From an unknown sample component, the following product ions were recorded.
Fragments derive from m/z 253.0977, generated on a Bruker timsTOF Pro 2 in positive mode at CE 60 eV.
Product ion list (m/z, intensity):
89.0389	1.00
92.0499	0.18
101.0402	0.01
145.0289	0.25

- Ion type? [M+H]+
- Anyone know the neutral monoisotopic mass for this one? 252.0899
- Looking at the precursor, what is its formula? C15H13N2O2+
- Fragment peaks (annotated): 145.0289 C9H5O2+, 92.0499 C6H6N+, 89.0389 C7H5+
- Interpret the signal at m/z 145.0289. C9H5O2+
- From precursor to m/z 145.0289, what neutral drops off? C6H8N2
- What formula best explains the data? C15H12N2O2
- Rings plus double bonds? 11
- Please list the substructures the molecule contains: amide; benzene ring; pyridine; furan
- Name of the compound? N-(5-methylpyridin-2-yl)-1-benzofuran-2-carboxamide
- Proposed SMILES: Cc1ccc(NC(=O)c2cc3ccccc3o2)nc1
